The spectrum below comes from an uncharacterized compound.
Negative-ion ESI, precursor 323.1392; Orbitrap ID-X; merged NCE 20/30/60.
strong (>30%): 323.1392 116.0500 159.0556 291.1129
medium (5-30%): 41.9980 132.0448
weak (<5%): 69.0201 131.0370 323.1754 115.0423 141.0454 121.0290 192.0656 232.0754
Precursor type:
[M-H]-
MolecularFormula:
C19H20N2O3
Translate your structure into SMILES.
COc1cccc(C(CNC(=O)c2cc3ccccc3[nH]2)OC)c1
